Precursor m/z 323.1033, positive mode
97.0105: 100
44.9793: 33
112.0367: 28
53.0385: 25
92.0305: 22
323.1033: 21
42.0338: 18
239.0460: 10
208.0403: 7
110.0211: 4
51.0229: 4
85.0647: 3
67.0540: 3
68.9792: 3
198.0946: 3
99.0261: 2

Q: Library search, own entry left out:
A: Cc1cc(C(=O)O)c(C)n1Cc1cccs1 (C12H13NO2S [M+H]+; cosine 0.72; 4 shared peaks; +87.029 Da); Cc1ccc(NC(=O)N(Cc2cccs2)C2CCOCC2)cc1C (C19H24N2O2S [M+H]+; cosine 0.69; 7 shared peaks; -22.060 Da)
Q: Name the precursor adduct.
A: [M+H]+
Q: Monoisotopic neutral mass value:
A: 322.0963
Q: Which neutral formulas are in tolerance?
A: C13H17F3N2O2S (-0.8 ppm), C8H18ClF3N6S (+1.8 ppm), C21H13F3 (-2.8 ppm); 31 CHNOPSFCl formulas within 5 ppm
Q: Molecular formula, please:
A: C13H17F3N2O2S
Q: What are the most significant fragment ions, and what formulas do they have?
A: 112.0367 C3H5F3N+, 97.0105 C5H5S+, 53.0385 C4H5+
Q: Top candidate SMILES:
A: O=C(NC1CCOCC1)N(Cc1ccsc1)CC(F)(F)F
Q: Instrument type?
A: Orbitrap ID-X, MSn scans merged into one pseudo-MS2
Q: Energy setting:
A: NCE 20/30/40/60 merged
